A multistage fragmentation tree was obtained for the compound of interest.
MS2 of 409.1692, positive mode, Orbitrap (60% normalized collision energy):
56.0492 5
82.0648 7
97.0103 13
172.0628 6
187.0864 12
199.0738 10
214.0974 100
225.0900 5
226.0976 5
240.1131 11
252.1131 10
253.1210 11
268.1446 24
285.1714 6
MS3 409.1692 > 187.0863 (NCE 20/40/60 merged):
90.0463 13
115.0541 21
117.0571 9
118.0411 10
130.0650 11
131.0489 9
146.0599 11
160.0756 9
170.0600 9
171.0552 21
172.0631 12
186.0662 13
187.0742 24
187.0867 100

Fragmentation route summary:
C22H25N4O2S+ -(C11H14N2OS)-> C11H11N2O+
adduct: [M+H]+
formula: C22H24N4O2S
smiles: COc1ccccc1-c1ccc(N2CCC(NC(=O)Cc3ccsc3)CC2)nn1
